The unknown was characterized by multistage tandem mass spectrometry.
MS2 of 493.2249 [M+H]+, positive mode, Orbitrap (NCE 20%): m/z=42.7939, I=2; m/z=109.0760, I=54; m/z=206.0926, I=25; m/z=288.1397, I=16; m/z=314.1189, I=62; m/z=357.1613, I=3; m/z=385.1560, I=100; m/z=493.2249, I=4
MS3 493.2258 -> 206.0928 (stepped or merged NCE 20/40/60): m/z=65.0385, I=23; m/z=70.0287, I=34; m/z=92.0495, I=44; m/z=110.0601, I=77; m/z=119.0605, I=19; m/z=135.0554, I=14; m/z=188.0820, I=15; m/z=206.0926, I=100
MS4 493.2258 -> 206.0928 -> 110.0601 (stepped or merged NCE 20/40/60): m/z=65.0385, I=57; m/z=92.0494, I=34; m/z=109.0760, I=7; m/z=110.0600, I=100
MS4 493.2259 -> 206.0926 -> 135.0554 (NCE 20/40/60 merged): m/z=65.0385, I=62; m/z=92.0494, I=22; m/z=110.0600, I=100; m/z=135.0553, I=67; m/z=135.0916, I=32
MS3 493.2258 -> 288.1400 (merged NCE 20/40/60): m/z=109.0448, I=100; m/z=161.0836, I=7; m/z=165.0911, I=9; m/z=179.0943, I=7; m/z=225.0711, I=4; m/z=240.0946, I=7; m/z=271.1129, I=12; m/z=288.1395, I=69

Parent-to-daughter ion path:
C27H30FN4O4+ -(C17H18FNO2)-> C10H12N3O2+ -(C3H5NO)-> C7H7N2O+
C27H30FN4O4+ -(C10H11N3O2)-> C17H19FNO2+
Deduce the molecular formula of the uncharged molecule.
C27H29FN4O4
Molecular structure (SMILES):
COc1cc2c(cc1OC)C(c1ccc(F)cc1)N(C(=O)NC(C)C(=O)NCc1ccccn1)CC2
